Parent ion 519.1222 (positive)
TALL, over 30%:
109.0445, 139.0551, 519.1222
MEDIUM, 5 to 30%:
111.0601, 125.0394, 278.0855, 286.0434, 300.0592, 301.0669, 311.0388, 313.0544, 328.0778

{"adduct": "[M+H]+", "formula": "C27H20ClFN4O4", "fragments": "125.0394 C7H6FO+, 109.0445 C7H6F+", "diagnostic_ions": "109.0445 = fluorobenzyl", "name": "Alisertib", "smiles": "COc1cc(Nc2ncc3c(n2)-c2ccc(Cl)cc2C(c2c(F)cccc2OC)=NC3)ccc1C(=O)O", "instrument": "Orbitrap ID-X", "collision_energy": "merged NCE 20/45/60"}
